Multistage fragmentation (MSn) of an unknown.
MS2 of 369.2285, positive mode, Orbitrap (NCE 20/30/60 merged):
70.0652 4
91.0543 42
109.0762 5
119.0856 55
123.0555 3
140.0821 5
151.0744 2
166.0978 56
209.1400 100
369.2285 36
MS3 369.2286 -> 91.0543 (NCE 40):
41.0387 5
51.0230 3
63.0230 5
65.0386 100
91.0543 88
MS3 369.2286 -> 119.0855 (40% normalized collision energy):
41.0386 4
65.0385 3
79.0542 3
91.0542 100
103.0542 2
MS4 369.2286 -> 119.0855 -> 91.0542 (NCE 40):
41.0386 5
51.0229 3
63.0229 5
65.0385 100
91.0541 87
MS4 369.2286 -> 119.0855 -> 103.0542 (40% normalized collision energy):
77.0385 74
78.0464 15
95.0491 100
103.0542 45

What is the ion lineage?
C21H29N4O2+ -(C12H18N4O2)-> C9H11+ -(C2H4)-> C7H7+
C21H29N4O2+ -(C12H18N4O2)-> C9H11+ -(CH4)-> C8H7+
- What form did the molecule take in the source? [M+H]+
- Neutral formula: C21H28N4O2
- Structure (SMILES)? COc1cc(C)nc(N2CCN(C(=O)CC(C)(C)c3ccccc3)CC2)n1
